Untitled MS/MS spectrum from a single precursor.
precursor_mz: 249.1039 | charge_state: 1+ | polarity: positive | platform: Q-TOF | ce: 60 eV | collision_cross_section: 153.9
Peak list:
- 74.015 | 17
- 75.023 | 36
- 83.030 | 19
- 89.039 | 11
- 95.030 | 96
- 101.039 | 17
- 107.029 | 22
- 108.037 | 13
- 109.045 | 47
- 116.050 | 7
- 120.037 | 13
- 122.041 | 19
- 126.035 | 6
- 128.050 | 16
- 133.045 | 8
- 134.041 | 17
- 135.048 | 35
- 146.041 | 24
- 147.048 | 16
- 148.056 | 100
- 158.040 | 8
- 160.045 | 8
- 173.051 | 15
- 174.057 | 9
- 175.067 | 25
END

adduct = [M+H]+
neutral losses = C3H6O2 (C3H6O2 (methyl acetate or propionic acid)) to 175.067
formula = C13H13FN2O2
smiles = CCCc1c(C(=O)O)cnn1-c1cccc(F)c1
name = 1-(3-fluorophenyl)-5-propyl-1H-pyrazole-4-carboxylic acid
